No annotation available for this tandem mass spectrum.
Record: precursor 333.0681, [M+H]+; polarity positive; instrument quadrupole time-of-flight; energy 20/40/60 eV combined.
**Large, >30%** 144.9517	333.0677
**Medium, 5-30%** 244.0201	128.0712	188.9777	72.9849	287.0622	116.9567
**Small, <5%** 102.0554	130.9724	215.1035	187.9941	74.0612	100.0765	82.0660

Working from [M+H]+: M = 333.0681 - 1.0073 = 332.0608 Da.
Against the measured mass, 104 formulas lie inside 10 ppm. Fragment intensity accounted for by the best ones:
C9H18FN2O6PS +0.3 ppm, 78%
C13H17ClN2O4S +3.2 ppm, 95%
C10H14FN6O2PS -3.7 ppm, 81%
C12H17N2O5PS +3.7 ppm, 95%
C13H17ClN2O4S and C12H17N2O5PS explain the fragments about equally well. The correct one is C13H17ClN2O4S (+3.2 ppm, RDBE 6).
Peak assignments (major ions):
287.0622 C12H16ClN2O2S+, loss of formic acid (or H2O + CO) (CH2O2)
244.0201 C10H11ClNO2S+, loss of C3H7NO2
188.9777 C7H6ClO2S+, loss of C6H12N2O2
144.9517 C5H2ClOS+, loss of C8H16N2O3
128.0712 C6H10NO2+, loss of C7H8ClNO2S
116.9567 C4H2ClS+, loss of C9H16N2O4
Proposed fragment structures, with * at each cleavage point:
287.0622 *CN(C)CC1CN(C(=O)c2ccc(Cl)s2)CCO1
244.0201 *CC1CN(C(=O)c2ccc(Cl)s2)CCO1
144.9517 *C(=O)c1ccc(Cl)s1
116.9567 *c1ccc(Cl)s1
Our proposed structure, CN(CC(=O)O)CC1CN(C(=O)c2ccc(Cl)s2)CCO1, matches the formula C13H17ClN2O4S.
